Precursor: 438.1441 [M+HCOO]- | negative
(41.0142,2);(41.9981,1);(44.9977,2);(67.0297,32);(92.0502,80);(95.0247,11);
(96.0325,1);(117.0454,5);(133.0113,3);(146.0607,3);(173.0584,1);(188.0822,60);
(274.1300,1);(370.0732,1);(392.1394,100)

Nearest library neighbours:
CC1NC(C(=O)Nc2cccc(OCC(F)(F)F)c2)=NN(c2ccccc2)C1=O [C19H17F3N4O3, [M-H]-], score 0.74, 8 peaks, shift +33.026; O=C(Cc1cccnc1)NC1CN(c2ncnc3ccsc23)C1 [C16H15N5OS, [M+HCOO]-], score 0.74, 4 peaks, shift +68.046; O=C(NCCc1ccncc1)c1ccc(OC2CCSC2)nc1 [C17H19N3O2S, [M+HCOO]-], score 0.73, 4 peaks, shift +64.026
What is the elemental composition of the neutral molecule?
C17H23N5O4S
Total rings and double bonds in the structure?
9
Structure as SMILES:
CC1N=C(C(=O)NCCN2CCS(=O)(=O)CC2)NN(c2ccccc2)C1=O
Which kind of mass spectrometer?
Orbitrap ID-X, MSn scans merged into one pseudo-MS2
Collision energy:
merged NCE 15/20/40/60
